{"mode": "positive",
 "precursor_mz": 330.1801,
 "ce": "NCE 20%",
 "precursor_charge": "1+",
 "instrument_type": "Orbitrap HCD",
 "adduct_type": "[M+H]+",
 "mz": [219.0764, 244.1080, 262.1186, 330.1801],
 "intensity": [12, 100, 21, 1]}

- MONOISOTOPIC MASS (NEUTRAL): 329.1739
- Neutral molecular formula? C18H23N3O3
- Substructures: amide; benzene ring; morpholine; pyrazole
- Structure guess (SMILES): C1OCCN(C(=O)c2cc(=O)n(-c3ccc(C)cc3)[nH]2)C1(C)CC
